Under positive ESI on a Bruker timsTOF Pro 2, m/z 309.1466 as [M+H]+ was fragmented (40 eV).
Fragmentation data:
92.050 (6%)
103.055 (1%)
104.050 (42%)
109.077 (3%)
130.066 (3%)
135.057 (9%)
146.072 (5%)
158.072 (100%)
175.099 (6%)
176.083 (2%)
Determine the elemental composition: C16H16N6O
Contained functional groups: urea, benzene ring, pyridine
Q: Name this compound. 3-[(3-phenyl-1H-1,2,4-triazol-5-yl)methyl]-1-[(pyridin-3-yl)methyl]urea
Can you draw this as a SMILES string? c1ccncc1CNC(=O)NCc1nc(-c2ccccc2)n[nH]1
